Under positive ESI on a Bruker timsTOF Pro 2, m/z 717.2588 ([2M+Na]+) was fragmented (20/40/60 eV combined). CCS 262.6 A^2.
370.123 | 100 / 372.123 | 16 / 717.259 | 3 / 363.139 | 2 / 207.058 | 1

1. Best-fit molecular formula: C14H25N3O3S2
2. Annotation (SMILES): CC1CCCCN1S(=O)(=O)N1CSCC1C(=O)N1CCCC1
